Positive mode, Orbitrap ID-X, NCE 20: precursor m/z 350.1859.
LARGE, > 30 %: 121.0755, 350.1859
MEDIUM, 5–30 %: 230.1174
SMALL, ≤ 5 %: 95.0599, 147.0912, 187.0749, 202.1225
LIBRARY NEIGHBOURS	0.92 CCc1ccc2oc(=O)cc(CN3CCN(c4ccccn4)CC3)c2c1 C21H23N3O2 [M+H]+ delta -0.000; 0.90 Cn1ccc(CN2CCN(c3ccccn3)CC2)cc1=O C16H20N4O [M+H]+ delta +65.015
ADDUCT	[M+H]+
NEUTRAL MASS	349.1790
CANDIDATE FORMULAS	C21H23N3O2 (-1.2 ppm), C14H23N9S (-3.1 ppm), C10H25F2N5O6 (+3.8 ppm); 19 CHNOPSFCl formulas within 5 ppm
FORMULA	C21H23N3O2
NAME	5,7-dimethyl-4-{[4-(pyridin-2-yl)piperazin-1-yl]methyl}-2H-chromen-2-one
SMILES	Cc1cc(C)c2c(CN3CCN(c4ccccn4)CC3)cc(=O)oc2c1
